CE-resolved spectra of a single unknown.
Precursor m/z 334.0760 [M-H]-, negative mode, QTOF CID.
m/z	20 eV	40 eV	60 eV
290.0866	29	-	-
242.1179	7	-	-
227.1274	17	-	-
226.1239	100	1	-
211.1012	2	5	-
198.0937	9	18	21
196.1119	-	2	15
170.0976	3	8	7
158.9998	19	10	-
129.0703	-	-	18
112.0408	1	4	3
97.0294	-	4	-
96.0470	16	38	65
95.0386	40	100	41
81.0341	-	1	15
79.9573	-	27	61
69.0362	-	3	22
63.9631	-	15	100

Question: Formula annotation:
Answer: C16H17NO5S
Question: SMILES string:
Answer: Cc1ccccc1C1(NS(=O)(=O)c2cc(C)c(C(=O)O)o2)CC1
